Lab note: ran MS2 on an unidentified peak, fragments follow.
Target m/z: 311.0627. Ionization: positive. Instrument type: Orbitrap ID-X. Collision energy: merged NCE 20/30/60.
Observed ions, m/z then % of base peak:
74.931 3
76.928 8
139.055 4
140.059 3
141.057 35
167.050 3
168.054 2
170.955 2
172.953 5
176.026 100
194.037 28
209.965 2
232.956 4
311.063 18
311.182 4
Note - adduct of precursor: [M+H]+. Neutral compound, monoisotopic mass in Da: 310.0543. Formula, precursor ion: C14H16ClN2O2S+. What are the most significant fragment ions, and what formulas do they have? 176.026 C10H7ClN+; 141.057 C10H7N+. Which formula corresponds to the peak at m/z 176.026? C10H7ClN+. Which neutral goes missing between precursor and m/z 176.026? C4H9NO2S. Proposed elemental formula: C14H15ClN2O2S. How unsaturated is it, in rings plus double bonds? 8. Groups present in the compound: sulfone, secondary amine, benzene ring, pyridine, aryl chloride. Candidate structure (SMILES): O=S1(=O)CCC(NCc2ccc(Cl)c3cccnc23)C1. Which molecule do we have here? 3-{[(5-chloroquinolin-8-yl)methyl]amino}-1lambda6-thiolane-1,1-dione.
